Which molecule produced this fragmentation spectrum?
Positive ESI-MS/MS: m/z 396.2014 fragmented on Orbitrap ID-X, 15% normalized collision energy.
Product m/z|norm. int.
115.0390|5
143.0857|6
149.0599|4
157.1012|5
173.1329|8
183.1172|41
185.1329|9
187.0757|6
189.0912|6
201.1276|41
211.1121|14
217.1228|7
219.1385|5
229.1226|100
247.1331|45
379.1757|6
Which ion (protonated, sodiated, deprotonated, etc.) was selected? [M+NH4]+
What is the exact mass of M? 378.1679
Which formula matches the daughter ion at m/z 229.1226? C15H17O2+
Which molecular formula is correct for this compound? C20H26O7
Proper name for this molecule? cnicin
Structure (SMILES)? C=C(C(=O)OC1CC(C)=CCCC(CO)=CC2OC(=O)C(=C)C21)C(O)CO
List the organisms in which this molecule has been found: Centaurea maculosa, Centaurea affinis, Rhaponticum australe, Centaurea sulphurea and others
